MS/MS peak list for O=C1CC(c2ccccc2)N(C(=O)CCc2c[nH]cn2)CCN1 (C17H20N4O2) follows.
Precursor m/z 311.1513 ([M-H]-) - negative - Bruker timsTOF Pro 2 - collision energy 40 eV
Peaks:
**high (above 30% of base peak)** 120.056 [C6H6N3-] / 121.040 [C6H5N2O-] / 189.104 [C11H13N2O-]
**mid (5-30%)** 93.045 [C5H5N2-] / 103.056 [C8H7-] / 131.049 [C9H7O-] / 138.068 [C6H8N3O-] / 146.061 [C9H8NO-] / 164.082 [C8H10N3O-] / 172.077 [C11H10NO-]
**low (below 5%)** 134.072 [C7H8N3-] / 231.114 [C13H15N2O2-]
